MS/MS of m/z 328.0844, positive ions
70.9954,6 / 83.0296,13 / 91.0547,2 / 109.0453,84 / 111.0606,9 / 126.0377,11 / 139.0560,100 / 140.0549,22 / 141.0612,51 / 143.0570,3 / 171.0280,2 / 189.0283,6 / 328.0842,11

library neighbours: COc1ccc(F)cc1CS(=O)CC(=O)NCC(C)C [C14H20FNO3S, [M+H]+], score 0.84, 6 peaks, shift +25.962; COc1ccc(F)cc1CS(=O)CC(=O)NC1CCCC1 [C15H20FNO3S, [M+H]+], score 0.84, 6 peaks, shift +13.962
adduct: [M+H]+
neutral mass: 327.0763
candidate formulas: C15H18FNO2S2 (+2.5 ppm), C10H10F5N5O2 (+5.1 ppm), C10H18F5NOS2 (+6.5 ppm); 70 CHNOPSFCl formulas within 10 ppm
formula: C15H18FNO2S2
fragments: 141.0612 C7H11NS+, 139.0560 C8H8FO+, 126.0377 C6H8NS+, 109.0453 C7H6F+, 83.0296 C5H4F+
rdbe: 7
smiles: COc1ccc(F)cc1CS(=O)Cc1csc(C(C)C)n1
name: 4-{[(5-fluoro-2-methoxyphenyl)methanesulfinyl]methyl}-2-(propan-2-yl)-1,3-thiazole
instrument: Bruker timsTOF Pro 2
collision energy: stepped 20/40/60 eV
ccs: 164.2
